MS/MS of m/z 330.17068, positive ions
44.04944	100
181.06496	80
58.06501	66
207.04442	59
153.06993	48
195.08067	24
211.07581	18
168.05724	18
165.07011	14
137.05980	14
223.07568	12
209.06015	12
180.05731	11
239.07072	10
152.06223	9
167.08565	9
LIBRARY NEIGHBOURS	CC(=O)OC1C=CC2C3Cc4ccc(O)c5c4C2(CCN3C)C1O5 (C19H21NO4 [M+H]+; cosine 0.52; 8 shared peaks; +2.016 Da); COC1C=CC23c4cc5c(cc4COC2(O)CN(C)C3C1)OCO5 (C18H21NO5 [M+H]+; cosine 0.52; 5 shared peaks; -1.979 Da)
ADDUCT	[M+H]+
CANDIDATE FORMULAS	C13H29Cl2N3O2 (-0.8 ppm), C19H23NO4 (+2.1 ppm), C9H21F2N7O4 (+3.3 ppm), C17H28FNS2 (-4.0 ppm), C10H28N5O3PS (-5.0 ppm); 18 CHNOPSFCl formulas within 5 ppm
FORMULA	C19H23NO4
FRAGMENTS	181.06496 C13H9O+; 58.06501 C3H8N+; 44.04944 C2H6N+
NAME	Sinomenine
SMILES	COC1=CC2C3Cc4ccc(OC)c(O)c4C2(CCN3C)CC1=O
INSTRUMENT	Orbitrap ID-X
COLLISION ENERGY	NCE 60
